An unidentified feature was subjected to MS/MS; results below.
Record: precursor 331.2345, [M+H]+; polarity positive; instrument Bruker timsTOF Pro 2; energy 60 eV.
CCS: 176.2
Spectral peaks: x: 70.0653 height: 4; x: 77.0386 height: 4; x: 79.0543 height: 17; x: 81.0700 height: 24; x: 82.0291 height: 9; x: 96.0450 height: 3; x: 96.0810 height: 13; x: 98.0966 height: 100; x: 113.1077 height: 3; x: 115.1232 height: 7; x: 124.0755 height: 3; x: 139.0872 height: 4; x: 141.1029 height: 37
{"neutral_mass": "330.2267", "fragments": "141.1029 C7H13N2O+, 98.0966 C6H12N+, 81.0700 C6H9+", "formula": "C15H30N4O4", "smiles": "CNC(=O)NCC1CCCCN1C(=O)NC(CCOC)COC"}
